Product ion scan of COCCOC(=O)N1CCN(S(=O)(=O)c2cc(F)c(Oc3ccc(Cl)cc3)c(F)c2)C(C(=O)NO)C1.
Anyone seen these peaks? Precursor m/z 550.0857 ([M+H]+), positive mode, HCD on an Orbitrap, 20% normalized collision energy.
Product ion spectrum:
489.0712	2
446.0406	5
186.1001	22
159.0639	2
143.0689	100
125.0378	8
59.0489	11
